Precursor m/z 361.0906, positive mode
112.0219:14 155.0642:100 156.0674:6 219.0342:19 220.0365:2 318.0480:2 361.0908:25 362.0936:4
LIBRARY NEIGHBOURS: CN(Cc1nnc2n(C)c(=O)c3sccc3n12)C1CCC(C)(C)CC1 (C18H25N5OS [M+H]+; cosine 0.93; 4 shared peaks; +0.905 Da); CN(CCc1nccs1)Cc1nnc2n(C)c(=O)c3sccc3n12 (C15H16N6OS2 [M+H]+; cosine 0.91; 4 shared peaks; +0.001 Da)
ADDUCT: [M+H]+
FORMULA: C15H16N6OS2
PRECURSOR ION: C15H17N6OS2+
FRAGMENTS: 219.0342 C9H7N4OS+; 155.0642 C7H11N2S+; 112.0219 C5H6NS+
GROUPS: tertiary amine, thiophene, thiazole, pyrimidine
SMILES: Cc1csc(CN(C)Cc2nnc3n(C)c(=O)c4sccc4n23)n1
INSTRUMENT: Bruker timsTOF Pro 2
COLLISION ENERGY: 20 eV
CCS: 180.8
